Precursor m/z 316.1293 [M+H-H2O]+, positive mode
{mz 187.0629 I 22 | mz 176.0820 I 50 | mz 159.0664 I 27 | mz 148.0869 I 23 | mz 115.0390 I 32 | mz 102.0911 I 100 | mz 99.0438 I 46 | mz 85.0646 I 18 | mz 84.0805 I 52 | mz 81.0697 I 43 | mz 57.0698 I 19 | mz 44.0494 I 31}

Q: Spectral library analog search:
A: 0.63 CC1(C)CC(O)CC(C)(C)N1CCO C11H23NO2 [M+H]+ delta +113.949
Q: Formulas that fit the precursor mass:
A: C16H19N3O5 (+0.4 ppm), C8H21ClFN7O4 (-0.5 ppm), C14H24NO6P (-4.6 ppm); 26 CHNOPSFCl formulas within 5 ppm
Q: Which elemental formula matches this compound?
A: C16H19N3O5
Q: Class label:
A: Pyrimidines and pyrimidine derivatives
Q: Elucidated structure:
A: C1(OC)=Cc2c(nc3n(c2=O)C(C)C(=O)NC3(O)C(C)C)OC=C1
Q: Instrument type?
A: Orbitrap ID-X
Q: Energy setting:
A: NCE 60%
